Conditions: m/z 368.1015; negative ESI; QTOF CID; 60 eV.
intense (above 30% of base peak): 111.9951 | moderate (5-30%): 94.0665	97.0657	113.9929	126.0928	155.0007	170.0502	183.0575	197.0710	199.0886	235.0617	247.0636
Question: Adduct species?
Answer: [M+HCOO]-
Question: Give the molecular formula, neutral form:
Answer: C15H18ClN3O3
Question: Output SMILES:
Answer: CNC(=O)C12CCOCC1CN(C(=O)c1cncc(Cl)c1)C2
